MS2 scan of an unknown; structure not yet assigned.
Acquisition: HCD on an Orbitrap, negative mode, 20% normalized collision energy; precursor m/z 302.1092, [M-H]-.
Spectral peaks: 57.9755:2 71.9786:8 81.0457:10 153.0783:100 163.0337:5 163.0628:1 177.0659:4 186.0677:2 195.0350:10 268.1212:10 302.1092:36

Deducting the [M-H]- adduct from the precursor gives 302.1092 + 1.0073 = 303.1165 Da.
My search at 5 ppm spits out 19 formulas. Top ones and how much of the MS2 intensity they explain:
C11H18FN5O2S -0.2 ppm, 92%
C8H16F3N5O4 +3.4 ppm, 16%
C14H17N5OS +3.6 ppm, 100%
C10H17N5O6 -4.6 ppm, 76%
Most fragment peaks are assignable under C14H17N5OS, so it is kept (+3.6 ppm, RDBE 9).
Going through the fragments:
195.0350 C7H7N4OS-, loss of C7H9N
163.0337 C8H7N2S-, loss of C6H9N3O
153.0783 C6H9N4O-, loss of C8H7NS
81.0457 C4H5N2-, loss of C10H11N3OS
71.9786 CN2S-, loss of C13H16N3O
Explained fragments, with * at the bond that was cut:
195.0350 *C(=S)NNC(=O)Cn1ccc(C)n1
163.0337 *NC(=S)NCc1ccccc1
153.0783 *NNC(=O)Cn1ccc(C)n1
81.0457 *n1ccc(C)n1
With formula C14H17N5OS, the structure that explains the spectrum is c1cccc(CNC(=S)NNC(=O)Cn2ccc(C)n2)c1.
